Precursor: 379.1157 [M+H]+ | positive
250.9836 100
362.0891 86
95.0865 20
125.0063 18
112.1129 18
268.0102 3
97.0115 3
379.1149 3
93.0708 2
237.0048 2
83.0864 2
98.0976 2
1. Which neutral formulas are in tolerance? C13H17F3N6O2S (-0.4 ppm), C14H19FN2O9 (+2.6 ppm), C18H22N2O3S2 (+3.3 ppm), C10H25Cl2N6O3P (-4.9 ppm); 146 CHNOPSFCl formulas within 10 ppm
2. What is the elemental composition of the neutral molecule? C18H22N2O3S2
3. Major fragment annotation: 362.0891 C18H20NO3S2+, 250.9836 C11H7O3S2+, 125.0063 C6H5OS+, 112.1129 C7H14N+, 95.0865 C7H11+
4. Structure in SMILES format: CC1CCCN(C(=O)c2ccc(S(=O)(=O)c3ccccc3)s2)C1CN
5. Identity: 1-{1-[5-(benzenesulfonyl)thiophene-2-carbonyl]-3-methylpiperidin-2-yl}methanamine
6. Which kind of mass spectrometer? Bruker timsTOF Pro 2
7. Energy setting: 40 eV
8. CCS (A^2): 198.6
